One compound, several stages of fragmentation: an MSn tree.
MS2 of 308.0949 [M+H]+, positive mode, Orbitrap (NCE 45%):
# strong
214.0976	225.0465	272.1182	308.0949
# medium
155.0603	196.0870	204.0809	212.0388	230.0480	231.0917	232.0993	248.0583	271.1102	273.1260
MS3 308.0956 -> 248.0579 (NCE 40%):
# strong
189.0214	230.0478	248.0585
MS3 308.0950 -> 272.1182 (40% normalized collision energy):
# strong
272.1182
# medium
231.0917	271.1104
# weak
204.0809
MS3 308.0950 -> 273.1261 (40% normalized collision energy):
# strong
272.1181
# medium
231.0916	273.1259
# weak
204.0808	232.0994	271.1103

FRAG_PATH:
C18H15ClN3+ -(ClH)-> C18H14N3+
C18H15ClN3+ -(Cl)-> C18H15N3+
{"formula": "C18H14ClN3", "smiles": "Cc1nnc2n1-c1ccccc1C(c1ccc(Cl)cc1)=CC2"}
